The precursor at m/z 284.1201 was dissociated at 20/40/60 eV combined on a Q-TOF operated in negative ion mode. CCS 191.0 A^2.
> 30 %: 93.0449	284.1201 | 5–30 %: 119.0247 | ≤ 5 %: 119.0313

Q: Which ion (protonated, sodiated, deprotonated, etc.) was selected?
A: [M-H]-
Q: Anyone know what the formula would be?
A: C16H16FN3O
Q: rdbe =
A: 10
Q: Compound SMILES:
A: O=C(Nc1cccnc1)N1CCC(c2cccc(F)c2)C1
